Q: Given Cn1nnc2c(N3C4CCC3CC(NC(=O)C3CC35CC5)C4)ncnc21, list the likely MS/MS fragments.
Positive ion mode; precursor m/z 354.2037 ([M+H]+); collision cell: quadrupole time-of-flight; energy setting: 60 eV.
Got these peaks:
m/z	Intensität	Zuordnung
77.040	53	C6H5+
91.055	62	C7H7+
108.044	100	C6H6NO+
147.068	84
171.067	70
172.076	46	C11H10NO+
173.082	43
Ion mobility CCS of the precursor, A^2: 191.7
